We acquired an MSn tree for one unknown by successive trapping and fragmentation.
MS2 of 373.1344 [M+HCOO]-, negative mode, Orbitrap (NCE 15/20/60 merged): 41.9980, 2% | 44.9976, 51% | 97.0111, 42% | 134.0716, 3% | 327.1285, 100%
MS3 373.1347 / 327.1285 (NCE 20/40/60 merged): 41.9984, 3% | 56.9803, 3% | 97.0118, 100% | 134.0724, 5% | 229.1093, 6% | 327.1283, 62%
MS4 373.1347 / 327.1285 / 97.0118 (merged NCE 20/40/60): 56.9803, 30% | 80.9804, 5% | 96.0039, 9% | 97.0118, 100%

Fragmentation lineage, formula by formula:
C18H21N4O3S-, minus CH2O2 gives C17H19N4OS-, minus C12H14N4O gives C5H5S-
Elemental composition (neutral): C17H20N4OS. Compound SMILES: Cc1ccc(C(=O)NC2CCN(c3ncnc4c3CCC4)C2)s1. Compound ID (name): N-(1-{5H,6H,7H-CYCLOPENTA[D]PYRIMIDIN-4-YL}PYRROLIDIN-3-YL)-5-METHYLTHIOPHENE-2-CARBOXAMIDE.
